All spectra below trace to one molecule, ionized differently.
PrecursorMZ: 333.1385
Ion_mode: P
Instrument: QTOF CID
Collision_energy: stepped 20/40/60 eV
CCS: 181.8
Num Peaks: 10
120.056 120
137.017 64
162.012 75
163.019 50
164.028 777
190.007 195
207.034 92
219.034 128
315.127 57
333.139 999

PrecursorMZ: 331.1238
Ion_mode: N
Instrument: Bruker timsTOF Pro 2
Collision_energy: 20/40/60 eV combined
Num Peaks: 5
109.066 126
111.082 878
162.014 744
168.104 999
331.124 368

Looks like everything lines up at 332.1312 from 333.1385 as [M+H]+, 332.1311 from 331.1238 as [M-H]- neutral.
Question: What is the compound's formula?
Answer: C16H20N4O2S
Question: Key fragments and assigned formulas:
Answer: from the [M+H]+ precursor, 219.034 C9H7N4OS+; 207.034 C8H7N4OS+; 190.007 C8H4N3OS+; 164.028 C7H6N3S+; 162.012 C7H4N3S+
Question: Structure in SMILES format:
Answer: n1cc(C(=O)NCC2(C)CCCCC2O)sc1-c1ncccn1
Question: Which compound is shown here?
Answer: N-[(2-hydroxy-1-methylcyclohexyl)methyl]-2-(pyrimidin-2-yl)-1,3-thiazole-5-carboxamide
